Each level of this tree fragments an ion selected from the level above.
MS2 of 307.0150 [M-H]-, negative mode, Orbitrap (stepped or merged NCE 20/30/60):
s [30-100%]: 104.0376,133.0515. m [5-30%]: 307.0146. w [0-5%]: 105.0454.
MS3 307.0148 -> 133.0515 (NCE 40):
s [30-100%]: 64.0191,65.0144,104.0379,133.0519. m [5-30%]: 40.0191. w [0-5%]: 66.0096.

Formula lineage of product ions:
C13H9Cl2N4O- -(C7H4Cl2O)-> C6H5N4-
Formula: C13H10Cl2N4O
Smiles: Oc1c(Cl)cc(Cl)cc1CNc1ccc2n[nH]nc2c1
